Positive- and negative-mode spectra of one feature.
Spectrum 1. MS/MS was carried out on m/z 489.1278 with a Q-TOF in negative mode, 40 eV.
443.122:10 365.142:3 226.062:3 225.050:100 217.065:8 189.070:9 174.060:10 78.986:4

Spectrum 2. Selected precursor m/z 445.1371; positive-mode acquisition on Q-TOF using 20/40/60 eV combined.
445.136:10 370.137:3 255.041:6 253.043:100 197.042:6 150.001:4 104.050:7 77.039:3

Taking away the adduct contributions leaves 444.1296 from 489.1278 as [M+HCOO]-; 444.1298 from 445.1371 as [M+H]+.
1. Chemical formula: C21H24N4O3S2
2. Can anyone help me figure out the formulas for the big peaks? from the [M+HCOO]- precursor, 443.122 C21H23N4O3S2-, 225.050 C13H9N2S-, 217.065 C8H13N2O3S-, 189.070 C7H13N2O2S-, 174.060 C7H12NO2S-
3. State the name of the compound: N-[(1-methanesulfonylpiperidin-4-yl)methyl]-1-phenyl-3-(thiophen-2-yl)-1H-pyrazole-4-carboxamide
4. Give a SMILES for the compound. CS(=O)(=O)N1CCC(CNC(=O)c2cn(-c3ccccc3)nc2-c2cccs2)CC1
